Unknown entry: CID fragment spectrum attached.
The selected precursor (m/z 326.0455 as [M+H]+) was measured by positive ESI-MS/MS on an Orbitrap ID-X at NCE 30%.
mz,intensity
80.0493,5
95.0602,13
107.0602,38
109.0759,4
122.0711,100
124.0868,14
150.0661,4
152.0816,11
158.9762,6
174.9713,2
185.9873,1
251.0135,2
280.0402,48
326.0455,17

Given [M+H]+, one obtains M = 326.0455 - 1.0073 = 325.0382 Da.
A 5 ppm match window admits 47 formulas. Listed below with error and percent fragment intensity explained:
C14H13Cl2N3O2 -0.8 ppm, 100%
C8H10F2N5O5P -1.7 ppm, 100%
C9H10ClF2N5O4 -2.2 ppm, 100%
Result: C14H13Cl2N3O2 (-0.8 ppm, RDBE 9). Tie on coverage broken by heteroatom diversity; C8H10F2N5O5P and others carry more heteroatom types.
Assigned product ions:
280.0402 C13H12Cl2N3+, loss of CH2O2
124.0868 C6H10N3+, loss of C8H4Cl2O2
122.0711 C6H8N3+, loss of C8H6Cl2O2
107.0602 C6H7N2+, loss of C8H7Cl2NO2
95.0602 C5H7N2+, loss of C9H7Cl2NO2
For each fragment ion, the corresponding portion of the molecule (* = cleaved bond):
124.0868 *N1CCc2[nH]ncc2C1
122.0711 *N1CCc2[nH]ncc2C1
107.0602 *CCc1[nH]ncc1C*
Structure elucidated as O=C(C(O)c1cc(Cl)cc(Cl)c1)N1CCc2[nH]ncc2C1; its formula is C14H13Cl2N3O2.
